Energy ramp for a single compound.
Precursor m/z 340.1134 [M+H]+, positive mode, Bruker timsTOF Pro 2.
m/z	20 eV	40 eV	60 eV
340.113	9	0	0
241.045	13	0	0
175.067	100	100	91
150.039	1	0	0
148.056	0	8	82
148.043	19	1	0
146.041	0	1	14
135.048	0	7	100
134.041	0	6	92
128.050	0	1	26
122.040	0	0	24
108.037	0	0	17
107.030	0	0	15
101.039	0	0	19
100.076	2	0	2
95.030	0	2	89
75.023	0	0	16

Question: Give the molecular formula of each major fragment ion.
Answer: 241.045 C10H10FN2O2S+; 175.067 C10H8FN2+; 148.043 C5H10NO2S+; 146.041 C9H5FN+; 128.050 C9H6N+; 95.030 C6H4F+; 75.023 C6H3+
Question: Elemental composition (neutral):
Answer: C15H18FN3O3S
Question: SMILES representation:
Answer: CCNC(=O)CCS(=O)(=O)Cc1ccn(-c2cccc(F)c2)n1
